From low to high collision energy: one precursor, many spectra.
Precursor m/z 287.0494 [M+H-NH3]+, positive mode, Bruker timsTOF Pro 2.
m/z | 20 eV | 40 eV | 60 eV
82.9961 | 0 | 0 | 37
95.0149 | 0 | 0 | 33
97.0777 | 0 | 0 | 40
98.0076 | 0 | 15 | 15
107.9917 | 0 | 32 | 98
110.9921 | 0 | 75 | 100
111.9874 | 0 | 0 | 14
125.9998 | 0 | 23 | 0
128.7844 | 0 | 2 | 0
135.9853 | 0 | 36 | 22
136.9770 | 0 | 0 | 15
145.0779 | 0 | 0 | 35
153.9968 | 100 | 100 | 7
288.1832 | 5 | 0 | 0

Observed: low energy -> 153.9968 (C6H4NO2S+) base peak; high energy -> 110.9921 (C5H3OS+) base peak.
Fragments: 153.9968 C6H4NO2S+, 135.9853 C6H2NOS+, 125.9998 C5H4NOS+, 110.9921 C5H3OS+, 107.9917 C5H2NS+, 98.0076 C4H4NS+, 82.9961 C4H3S+
Formula: C14H13N3O3S
Smiles: c1cccc(C(NC(=O)c2cc(C(N)=O)cs2)C(N)=O)c1
